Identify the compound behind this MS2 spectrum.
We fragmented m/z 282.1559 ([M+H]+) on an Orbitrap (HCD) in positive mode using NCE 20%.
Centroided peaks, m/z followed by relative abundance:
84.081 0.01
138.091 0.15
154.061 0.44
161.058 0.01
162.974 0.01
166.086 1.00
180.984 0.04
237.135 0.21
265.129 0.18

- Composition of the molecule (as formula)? C12H19N5O3
- Structure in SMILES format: Cn1cnn(CCC(=O)N2CCCCC2C(N)=O)c1=O
